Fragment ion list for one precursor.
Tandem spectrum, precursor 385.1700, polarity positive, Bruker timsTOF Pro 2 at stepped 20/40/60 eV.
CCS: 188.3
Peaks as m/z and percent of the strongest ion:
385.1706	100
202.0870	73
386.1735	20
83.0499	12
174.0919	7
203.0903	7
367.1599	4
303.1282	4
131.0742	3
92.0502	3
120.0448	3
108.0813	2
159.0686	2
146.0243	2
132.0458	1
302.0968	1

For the [M+H]+ case the neutral comes to 385.1700 - 1.0073 = 384.1627 Da.
The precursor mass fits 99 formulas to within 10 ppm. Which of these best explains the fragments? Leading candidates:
C15H19F3N8O -1.7 ppm, 86%
C20H24N4O2S +1.9 ppm, 86%
C12H20N10O5 +2.4 ppm, 86%
Both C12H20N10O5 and C20H24N4O2S rationalize the MS/MS pattern to the same extent, and the correct formula is C20H24N4O2S (+1.9 ppm, RDBE 11).
Candidate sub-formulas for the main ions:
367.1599 C20H23N4OS+, loss of water (H2O)
303.1282 C15H19N4OS+, loss of C5H6O
202.0870 C12H12NO2+, loss of C8H13N3S
174.0919 C11H12NO+, loss of C9H13N3OS
83.0499 C5H7O+, loss of C15H18N4OS
Each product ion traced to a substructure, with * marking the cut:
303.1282 *Nc1cccc(C(=O)Nc2ncc(C3CCNCC3)s2)c1
202.0870 *C(=O)c1cccc(NC(=O)C2CC2C)c1
174.0919 *c1cccc(NC(=O)C2CC2C)c1
83.0499 *C(=O)C1CC1C
Taken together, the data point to 3-(2-methylcyclopropaneamido)-N-[5-(piperidin-4-yl)-1,3-thiazol-2-yl]benzamide (C20H24N4O2S; CC1CC1C(=O)Nc1cccc(C(=O)Nc2ncc(C3CCNCC3)s2)c1).
